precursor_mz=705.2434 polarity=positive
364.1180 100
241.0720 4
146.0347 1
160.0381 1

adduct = [2M+Na]+
formula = C19H19NO5
smiles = COc1ccccc1OCC(=O)N(Cc1ccco1)Cc1ccco1
instrument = Bruker timsTOF Pro 2
collision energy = 20/40/60 eV combined
ccs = 259.9
